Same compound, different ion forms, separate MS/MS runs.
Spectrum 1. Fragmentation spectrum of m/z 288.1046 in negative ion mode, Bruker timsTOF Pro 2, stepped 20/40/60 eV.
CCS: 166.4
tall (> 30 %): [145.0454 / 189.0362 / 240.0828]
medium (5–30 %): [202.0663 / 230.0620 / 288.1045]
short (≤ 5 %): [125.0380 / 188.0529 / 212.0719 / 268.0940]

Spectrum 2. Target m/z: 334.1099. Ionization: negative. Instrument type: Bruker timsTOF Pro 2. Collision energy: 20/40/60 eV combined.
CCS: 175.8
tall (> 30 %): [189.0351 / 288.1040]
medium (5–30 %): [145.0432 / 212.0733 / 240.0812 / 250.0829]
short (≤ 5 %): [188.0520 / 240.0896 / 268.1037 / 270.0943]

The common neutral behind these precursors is 289.1119 from 288.1046 as [M-H]-; 289.1117 from 334.1099 as [M+HCOO]-.
What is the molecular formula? C16H16FNO3
Formula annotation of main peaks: from the [M+HCOO]- precursor, 288.1040 C16H15FNO3-, 270.0943 C16H13FNO2-, 188.0520 C11H7FNO-
Please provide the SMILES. O=C(c1ccc(F)c2ccccc12)N1CC(O)CC1CO
